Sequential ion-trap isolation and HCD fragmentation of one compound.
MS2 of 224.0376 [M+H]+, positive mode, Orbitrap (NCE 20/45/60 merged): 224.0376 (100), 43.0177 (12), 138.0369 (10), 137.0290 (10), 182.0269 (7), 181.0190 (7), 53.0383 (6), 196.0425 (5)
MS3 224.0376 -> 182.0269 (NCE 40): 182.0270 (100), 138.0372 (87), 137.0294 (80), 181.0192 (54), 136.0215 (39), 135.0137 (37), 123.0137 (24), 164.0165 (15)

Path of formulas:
C10H10NO3S+ -(C2H2O)-> C8H8NO2S+
formula	C10H9NO3S
smiles	Cc1ccc(-c2nc(C)c(C(=O)O)s2)o1
